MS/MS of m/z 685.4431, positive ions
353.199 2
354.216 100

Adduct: [2M+Na]+
Formula: C19H29N3O2
Fragments: 354.216 C19H29N3NaO2+
Instrument: Bruker timsTOF Pro 2
Collision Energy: 20 eV
Ccs: 264.1
